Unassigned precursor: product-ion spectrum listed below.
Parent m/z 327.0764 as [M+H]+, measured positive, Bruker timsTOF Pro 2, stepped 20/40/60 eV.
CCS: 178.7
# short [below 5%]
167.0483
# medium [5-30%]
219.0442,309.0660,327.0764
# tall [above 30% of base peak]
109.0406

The [M+H]+ assignment implies a neutral mass of 327.0764 - 1.0073 = 326.0691 Da.
92 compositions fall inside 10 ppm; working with C15H11ClN6O (+2.6 ppm; RDBE 13).
What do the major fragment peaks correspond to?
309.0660 C15H10ClN6+, loss of water (H2O)
219.0442 C10H8ClN4+, loss of C5H4N2O
Explained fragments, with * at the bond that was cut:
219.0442 *Nc1ccn(-c2ccc(C#N)cc2Cl)n1
Answer: C15H11ClN6O, Cc1cc(C(=O)Nc2ccn(-c3ccc(C#N)cc3Cl)n2)[nH]n1
